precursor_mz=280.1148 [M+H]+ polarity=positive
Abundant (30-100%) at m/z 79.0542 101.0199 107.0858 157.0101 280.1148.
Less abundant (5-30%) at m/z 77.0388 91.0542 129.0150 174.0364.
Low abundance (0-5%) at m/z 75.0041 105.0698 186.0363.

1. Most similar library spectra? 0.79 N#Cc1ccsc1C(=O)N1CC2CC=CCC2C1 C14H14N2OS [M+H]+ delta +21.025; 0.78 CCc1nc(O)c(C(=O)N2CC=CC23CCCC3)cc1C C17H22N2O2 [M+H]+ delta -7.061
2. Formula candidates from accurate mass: C15H15F2NO2 (+1.6 ppm), C8H18N5O4P (-7.6 ppm), C10H18FN3O3S (+8.0 ppm); 22 CHNOPSFCl formulas within 10 ppm
3. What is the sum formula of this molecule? C15H15F2NO2
4. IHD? 8
5. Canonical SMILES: O=C(NC1C2C3CCC(C3)C12)c1c(F)ccc(O)c1F
6. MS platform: Bruker timsTOF Pro 2
7. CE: 20/40/60 eV combined
8. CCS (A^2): 157.3
